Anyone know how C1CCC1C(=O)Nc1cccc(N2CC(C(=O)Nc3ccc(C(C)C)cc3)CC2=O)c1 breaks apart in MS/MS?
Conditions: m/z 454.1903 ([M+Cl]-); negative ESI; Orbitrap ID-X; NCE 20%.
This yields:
No. MZ I label
1 201.104 100 C12H13N2O-
2 216.103 41 C13H14NO2-
3 418.216 75
4 454.193 16
